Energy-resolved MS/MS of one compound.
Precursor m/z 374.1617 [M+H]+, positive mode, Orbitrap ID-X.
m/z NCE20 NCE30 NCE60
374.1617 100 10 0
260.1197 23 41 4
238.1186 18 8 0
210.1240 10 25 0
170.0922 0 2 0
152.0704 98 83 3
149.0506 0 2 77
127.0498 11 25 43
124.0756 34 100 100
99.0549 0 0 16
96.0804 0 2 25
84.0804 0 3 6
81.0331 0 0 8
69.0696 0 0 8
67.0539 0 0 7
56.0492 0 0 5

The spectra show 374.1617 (C18H21FN5O3+) as the strongest signal at low energy, with 124.0756 (C7H10NO+) taking its place at high energy.
Determine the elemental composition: C18H20FN5O3
Best-matching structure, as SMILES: O=C(CN1CCCC(c2nc(-c3ccc(F)cc3)no2)C1)N1CCNC1=O
